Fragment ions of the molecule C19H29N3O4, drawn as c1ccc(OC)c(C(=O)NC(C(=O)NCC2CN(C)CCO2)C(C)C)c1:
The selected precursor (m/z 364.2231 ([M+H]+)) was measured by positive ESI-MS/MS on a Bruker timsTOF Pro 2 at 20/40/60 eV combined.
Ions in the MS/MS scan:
mz: 364.224 ab: 24 label: C19H30N3O4+; mz: 234.113 ab: 26 label: C13H16NO3+; mz: 206.118 ab: 22 label: C12H16NO2+; mz: 135.045 ab: 100 label: C8H7O2+; mz: 131.119 ab: 14 label: C6H15N2O+; mz: 114.092 ab: 3 label: C6H12NO+; mz: 77.040 ab: 5 label: C6H5+
CCS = 185.0
